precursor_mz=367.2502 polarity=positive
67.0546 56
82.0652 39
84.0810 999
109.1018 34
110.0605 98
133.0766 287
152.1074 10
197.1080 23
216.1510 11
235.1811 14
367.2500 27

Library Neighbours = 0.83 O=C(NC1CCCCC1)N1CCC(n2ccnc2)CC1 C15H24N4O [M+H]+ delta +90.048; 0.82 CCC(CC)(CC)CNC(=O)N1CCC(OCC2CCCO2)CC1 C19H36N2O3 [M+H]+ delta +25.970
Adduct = [M+H]+
Candidate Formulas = C22H30N4O (+2.6 ppm), C18H38O5S (-2.9 ppm), C22H38S2 (+3.9 ppm); 27 CHNOPSFCl formulas within 10 ppm
Formula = C22H30N4O
Groups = urea; benzene ring; piperidine; imidazole
Smiles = Cc1nc2ccccc2n1C1CCN(C(=O)NC2CC23CCCCC3)CC1
Instrument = Bruker timsTOF Pro 2
Collision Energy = 40 eV
Ccs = 196.7
